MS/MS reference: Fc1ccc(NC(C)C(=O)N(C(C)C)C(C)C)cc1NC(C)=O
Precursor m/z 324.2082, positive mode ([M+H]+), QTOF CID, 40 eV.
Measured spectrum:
102.128 = 4 "C6H16N+";
111.048 = 5 "C6H6FN+";
133.076 = 2 "C8H9N2+";
136.056 = 2 "C8H7FN+";
153.083 = 60 "C8H10FN2+";
154.081 = 8;
195.094 = 100 "C10H12FN2O+"
CCS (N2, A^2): 174.6
